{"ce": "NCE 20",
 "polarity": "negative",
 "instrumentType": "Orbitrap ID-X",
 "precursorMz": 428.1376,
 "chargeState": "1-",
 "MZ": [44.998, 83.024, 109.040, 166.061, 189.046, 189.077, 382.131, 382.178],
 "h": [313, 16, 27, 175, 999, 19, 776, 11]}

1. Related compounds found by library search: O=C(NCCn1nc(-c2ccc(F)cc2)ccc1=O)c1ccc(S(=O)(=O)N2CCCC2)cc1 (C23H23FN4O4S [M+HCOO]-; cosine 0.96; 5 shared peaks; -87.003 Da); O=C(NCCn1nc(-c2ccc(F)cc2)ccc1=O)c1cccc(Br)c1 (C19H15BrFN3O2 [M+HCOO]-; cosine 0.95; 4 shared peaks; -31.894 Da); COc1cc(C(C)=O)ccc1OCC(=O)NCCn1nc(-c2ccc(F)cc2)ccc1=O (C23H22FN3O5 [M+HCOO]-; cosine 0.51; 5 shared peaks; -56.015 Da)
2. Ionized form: [M+HCOO]-
3. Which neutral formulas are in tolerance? C19H18FN5O3 (+0.1 ppm), C11H19F6N5O3 (+0.5 ppm), C13H25F4NO5S (+1.1 ppm), C15H22F4N3O2P (+2.1 ppm); 49 CHNOPSFCl formulas within 5 ppm
4. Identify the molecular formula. C19H18FN5O3
5. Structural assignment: Cc1cc(=O)n(CC(=O)NCCn2nc(-c3ccc(F)cc3)ccc2=O)cn1
